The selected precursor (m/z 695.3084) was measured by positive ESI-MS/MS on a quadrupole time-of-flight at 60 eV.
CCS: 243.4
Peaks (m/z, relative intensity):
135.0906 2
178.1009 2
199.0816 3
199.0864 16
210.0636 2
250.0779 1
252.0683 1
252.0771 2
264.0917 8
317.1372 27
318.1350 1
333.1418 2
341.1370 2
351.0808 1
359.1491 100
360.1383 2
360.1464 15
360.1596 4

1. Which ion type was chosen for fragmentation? [2M+Na]+
2. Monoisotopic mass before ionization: 336.1586
3. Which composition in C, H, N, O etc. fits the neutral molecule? C19H20N4O2
4. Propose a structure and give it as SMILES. CC(=O)Nc1ccc(C)cc1NCc1nc(-c2cccc(C)c2)no1
